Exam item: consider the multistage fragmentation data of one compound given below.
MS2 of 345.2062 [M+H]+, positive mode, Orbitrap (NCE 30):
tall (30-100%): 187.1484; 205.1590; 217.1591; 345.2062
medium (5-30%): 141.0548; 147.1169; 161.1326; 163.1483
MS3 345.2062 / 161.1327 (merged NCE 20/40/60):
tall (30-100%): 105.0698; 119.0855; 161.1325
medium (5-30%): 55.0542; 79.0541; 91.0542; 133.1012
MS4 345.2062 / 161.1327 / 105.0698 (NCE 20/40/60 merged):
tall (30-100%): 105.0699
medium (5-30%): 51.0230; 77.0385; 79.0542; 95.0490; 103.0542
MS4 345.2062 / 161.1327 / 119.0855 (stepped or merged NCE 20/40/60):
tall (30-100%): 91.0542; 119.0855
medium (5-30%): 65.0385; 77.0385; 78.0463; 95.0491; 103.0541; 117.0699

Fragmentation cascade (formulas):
C21H29O4+, minus C9H12O4 gives C12H17+, minus C4H8 gives C8H9+
C21H29O4+, minus C9H12O4 gives C12H17+, minus C3H6 gives C9H11+
- Which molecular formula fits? C21H28O4
- Tentative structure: CC1CC(=O)C2=C(O1)OC1(C)CCC3C(C)(C)C=CC(=O)C3(C)C1C2
